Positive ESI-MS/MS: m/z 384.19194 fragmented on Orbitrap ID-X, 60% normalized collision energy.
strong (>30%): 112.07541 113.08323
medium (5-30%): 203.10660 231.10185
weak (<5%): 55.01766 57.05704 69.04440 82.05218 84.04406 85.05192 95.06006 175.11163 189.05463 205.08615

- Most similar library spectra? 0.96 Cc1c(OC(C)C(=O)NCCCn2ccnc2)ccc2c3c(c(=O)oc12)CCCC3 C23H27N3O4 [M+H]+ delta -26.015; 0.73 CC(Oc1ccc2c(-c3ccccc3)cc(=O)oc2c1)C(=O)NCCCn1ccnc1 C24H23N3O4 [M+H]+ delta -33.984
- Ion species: [M+H]+
- Formula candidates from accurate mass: C21H25N3O4 (+0.4 ppm), C16H26ClN7O2 (+2.6 ppm), C16H34ClN3OS2 (+3.9 ppm), C20H30ClNO4 (-4.4 ppm), C14H27F6N3S (+4.4 ppm); 34 CHNOPSFCl formulas within 5 ppm
- Formula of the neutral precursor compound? C21H25N3O4
- Annotated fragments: 231.10185 C14H15O3+; 113.08323 C6H11NO+; 112.07541 C6H10NO+
- Interpret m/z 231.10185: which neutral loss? C7H11N3O
- Which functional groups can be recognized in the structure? amide; benzene ring; imidazole
- Proposed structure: CCCc1cc(=O)oc2cc(OC(C)C(=O)NCCCn3ccnc3)ccc12
